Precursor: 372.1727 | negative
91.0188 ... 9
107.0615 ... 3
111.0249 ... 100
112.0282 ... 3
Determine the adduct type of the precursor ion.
[M-H]-
MolecularFormula:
C20H24FN3O3
Groups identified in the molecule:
amide, benzene ring, piperidine, pyrazole, aryl fluoride
Identify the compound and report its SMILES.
CC1Cc2c(C(=O)N3CCC(Oc4ccc(F)cc4)CC3)n[nH]c2C(C)O1
Known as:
rac-1-[(5R,7S)-5,7-dimethyl-1H,4H,5H,7H-pyrano[3,4-c]pyrazole-3-carbonyl]-4-(4-fluorophenoxy)piperidine
Instrument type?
Bruker timsTOF Pro 2
Collision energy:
60 eV
CCS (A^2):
212.1
